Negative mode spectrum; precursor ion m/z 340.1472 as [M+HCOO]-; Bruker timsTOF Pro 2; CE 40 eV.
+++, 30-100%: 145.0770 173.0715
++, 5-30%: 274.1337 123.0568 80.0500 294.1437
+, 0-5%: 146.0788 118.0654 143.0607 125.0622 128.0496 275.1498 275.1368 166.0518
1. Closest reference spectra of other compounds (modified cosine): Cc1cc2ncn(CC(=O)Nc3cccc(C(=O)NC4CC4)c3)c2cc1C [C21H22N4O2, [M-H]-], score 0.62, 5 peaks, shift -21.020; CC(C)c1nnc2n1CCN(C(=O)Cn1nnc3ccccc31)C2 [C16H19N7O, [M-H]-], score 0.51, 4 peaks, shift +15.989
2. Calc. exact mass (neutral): 295.1496
3. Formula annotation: C15H19F2N3O
4. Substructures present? primary amine, urea, benzene ring, piperidine
5. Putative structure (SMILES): C1c2ccccc2C(N)C1NC(=O)N1CCC(F)(F)CC1
